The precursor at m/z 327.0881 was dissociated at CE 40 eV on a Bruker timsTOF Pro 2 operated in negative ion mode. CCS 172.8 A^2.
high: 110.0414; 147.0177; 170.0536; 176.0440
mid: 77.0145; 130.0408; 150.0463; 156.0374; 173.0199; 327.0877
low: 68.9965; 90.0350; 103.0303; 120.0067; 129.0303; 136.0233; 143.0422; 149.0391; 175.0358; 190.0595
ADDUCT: [M-H]-
FORMULA: C14H12F4N4O
PRECURSOR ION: C14H11F4N4O-
SMILES: CN(CC(=O)Nc1cccc(F)c1)c1nccc(C(F)(F)F)n1
NAME: N-(3-fluorophenyl)-2-{methyl[4-(trifluoromethyl)pyrimidin-2-yl]amino}acetamide
